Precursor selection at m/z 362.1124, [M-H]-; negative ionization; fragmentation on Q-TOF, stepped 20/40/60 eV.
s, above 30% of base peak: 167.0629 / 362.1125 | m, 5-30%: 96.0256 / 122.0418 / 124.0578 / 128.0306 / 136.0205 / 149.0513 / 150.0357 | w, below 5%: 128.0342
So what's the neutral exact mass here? 363.1195. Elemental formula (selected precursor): C18H15F3N3O2-. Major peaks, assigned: 167.0629 C8H8FN2O-, 150.0357 C8H5FNO-, 136.0205 C7H3FNO-, 128.0306 C6H4F2N-, 96.0256 C5H3FN-. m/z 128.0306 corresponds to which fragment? C6H4F2N-. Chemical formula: C18H16F3N3O2. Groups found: amide; lactam; benzene ring; pyridine; aryl fluoride. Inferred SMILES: O=C(CCc1cncc(F)c1)NC1CC(=O)N(c2c(F)cccc2F)C1.
